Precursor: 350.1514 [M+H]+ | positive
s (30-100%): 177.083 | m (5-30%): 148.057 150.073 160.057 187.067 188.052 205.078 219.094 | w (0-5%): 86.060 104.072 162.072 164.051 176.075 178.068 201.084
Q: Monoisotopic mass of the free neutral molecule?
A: 349.1438
Q: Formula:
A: C17H20FN3O4
Q: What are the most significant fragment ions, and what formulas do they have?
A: 205.078 C11H10FN2O+; 188.052 C11H7FNO+; 187.067 C11H8FN2+; 177.083 C10H10FN2+; 150.073 C9H9FN+
Q: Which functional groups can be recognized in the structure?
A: carboxylic acid; amide; benzene ring; indole; aryl fluoride
Q: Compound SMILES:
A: CC(=O)NC(Cc1c[nH]c2cc(F)ccc12)C(=O)NCC(C)C(=O)O
Q: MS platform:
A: Bruker timsTOF Pro 2
Q: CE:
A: 40 eV
Q: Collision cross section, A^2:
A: 178.3
